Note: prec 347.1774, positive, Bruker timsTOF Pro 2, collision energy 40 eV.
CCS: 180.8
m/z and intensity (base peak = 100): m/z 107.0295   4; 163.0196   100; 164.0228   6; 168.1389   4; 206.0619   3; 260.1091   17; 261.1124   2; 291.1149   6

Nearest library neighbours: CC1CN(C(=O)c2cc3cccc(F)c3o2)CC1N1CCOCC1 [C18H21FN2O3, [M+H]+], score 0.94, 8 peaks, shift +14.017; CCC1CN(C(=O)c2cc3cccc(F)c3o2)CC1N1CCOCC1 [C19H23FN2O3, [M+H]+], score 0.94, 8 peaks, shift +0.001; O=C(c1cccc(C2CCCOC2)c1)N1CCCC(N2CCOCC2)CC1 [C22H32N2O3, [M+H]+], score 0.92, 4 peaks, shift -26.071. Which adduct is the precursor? [M+H]+. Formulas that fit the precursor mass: C19H23FN2O3 (+2.5 ppm), C18H28ClFO3 (-2.8 ppm), C16H27ClF4O (+4.2 ppm), C19H23F5 (-5.4 ppm), C12H20F2N8O2 (+6.9 ppm); 56 CHNOPSFCl formulas within 10 ppm. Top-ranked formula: C19H23FN2O3. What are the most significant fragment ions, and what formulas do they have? 291.1149 C15H16FN2O3+, 260.1091 C15H15FNO2+, 163.0196 C9H4FO2+. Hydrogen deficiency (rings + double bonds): 9. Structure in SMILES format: o1c(C(=O)N2CC(CC)C(N3CCOCC3)C2)cc2cc(F)ccc12.
